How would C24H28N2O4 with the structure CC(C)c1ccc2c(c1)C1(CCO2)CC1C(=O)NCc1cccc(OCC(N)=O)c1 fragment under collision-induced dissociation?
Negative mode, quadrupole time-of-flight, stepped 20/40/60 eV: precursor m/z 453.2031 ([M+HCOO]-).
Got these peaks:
minor, 0-5% at m/z 147.056 148.041 [C8H6NO2-] 205.062 [C10H9N2O3-].
moderate, 5-30% at m/z 349.192 [C22H25N2O2-] 350.179 [C22H24NO3-] 453.203.
major, 30-100% at m/z 201.129 [C14H17O-] 407.197 [C24H27N2O4-].
CCS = 207.2
